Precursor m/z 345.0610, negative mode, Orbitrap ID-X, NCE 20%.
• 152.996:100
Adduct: [M+HCOO]-
Formula: C11H13ClN4O4
Smiles: CC1(O)C(O)C(CO)OC1n1cnc2c(Cl)ncnc21
